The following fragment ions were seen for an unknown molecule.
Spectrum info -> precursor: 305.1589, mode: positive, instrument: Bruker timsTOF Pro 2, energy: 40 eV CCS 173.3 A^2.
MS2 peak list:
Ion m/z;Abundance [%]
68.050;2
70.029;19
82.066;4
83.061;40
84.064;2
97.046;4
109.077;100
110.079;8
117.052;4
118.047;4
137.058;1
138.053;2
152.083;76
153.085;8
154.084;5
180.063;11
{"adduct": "[M+H]+", "neutral_mass": "304.1511", "precursor_ion": "C13H20F3N4O+", "fragments": "180.063 C7H9F3NO+, 154.084 C6H11F3N+, 152.083 C7H10N3O+, 83.061 C4H7N2+, 70.029 C3H4NO+", "formula": "C13H19F3N4O", "rdbe": "5", "groups": "urea; piperidine; pyrazole; trifluoromethyl", "smiles": "CC(NC(=O)N1CCC(C(F)(F)F)CC1)c1cnn(C)c1"}
